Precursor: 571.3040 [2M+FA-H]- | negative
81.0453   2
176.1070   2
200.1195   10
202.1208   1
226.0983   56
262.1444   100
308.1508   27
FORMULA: C15H21NO3
SMILES: Cc1ccc(C(C)(C)C(=O)NC(C)CC(=O)O)cc1
INSTRUMENT: Bruker timsTOF Pro 2
COLLISION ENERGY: 60 eV
CCS: 245.2
